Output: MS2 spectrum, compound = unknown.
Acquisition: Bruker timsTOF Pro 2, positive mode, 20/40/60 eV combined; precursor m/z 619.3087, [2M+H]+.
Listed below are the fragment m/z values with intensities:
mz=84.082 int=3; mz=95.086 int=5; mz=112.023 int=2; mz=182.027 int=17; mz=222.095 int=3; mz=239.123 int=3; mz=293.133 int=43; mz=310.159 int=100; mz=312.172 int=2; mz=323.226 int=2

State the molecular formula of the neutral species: C15H23N3O2S. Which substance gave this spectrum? N-({5-[2-(aminomethyl)-3-methylpiperidine-1-carbonyl]thiophen-2-yl}methyl)acetamide. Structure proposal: CC(=O)NCc1ccc(C(=O)N2CCCC(C)C2CN)s1.
